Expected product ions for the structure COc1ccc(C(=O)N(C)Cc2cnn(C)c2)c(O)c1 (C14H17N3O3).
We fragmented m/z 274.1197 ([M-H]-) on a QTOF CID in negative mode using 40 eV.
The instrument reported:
mz,intensity,formula
91.0189,6,C6H3O-
91.0488,2,
93.0366,5,C6H5O-
108.0223,78,
135.0079,44,
136.0163,100,
137.0494,3,C7H7NO2-
164.0352,16,C8H6NO3-
180.0679,15,C9H10NO3-
258.0932,3,C13H12N3O3-
274.1225,5,C14H16N3O3-
